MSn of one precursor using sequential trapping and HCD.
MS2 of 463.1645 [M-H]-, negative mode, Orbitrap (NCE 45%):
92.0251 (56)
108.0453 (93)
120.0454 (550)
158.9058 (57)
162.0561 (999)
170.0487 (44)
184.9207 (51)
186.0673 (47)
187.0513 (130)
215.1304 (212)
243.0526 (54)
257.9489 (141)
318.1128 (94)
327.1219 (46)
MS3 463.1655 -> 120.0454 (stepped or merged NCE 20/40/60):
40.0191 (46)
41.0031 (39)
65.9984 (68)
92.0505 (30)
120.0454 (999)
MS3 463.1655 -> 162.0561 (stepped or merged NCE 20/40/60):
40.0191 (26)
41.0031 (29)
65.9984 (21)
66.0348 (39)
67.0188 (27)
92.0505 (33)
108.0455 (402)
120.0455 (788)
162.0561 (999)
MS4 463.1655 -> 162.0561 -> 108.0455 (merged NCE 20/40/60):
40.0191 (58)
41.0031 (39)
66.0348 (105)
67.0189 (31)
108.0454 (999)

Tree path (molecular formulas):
C24H24ClN6O2- -(C17H18ClN5O)-> C7H6NO-
C24H24ClN6O2- -(C15H16ClN5)-> C9H8NO2- -(C3H2O)-> C6H6NO-
{"formula": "C24H25ClN6O2", "class": "Piperazines", "smiles": "C=CC(=O)Nc1cccc(Oc2nc(Nc3ccc(N4CCN(C)CC4)cc3)ncc2Cl)c1"}
